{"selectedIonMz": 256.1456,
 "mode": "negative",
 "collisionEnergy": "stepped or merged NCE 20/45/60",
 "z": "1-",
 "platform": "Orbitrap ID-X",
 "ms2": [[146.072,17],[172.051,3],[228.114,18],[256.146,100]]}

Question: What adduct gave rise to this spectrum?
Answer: [M-H]-
Question: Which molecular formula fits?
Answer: C15H19N3O
Question: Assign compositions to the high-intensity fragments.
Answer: 228.114 C13H14N3O-; 146.072 C8H8N3-
Question: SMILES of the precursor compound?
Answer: Cc1cccn2c(NC(=O)C(C)C3CCC3)cnc12
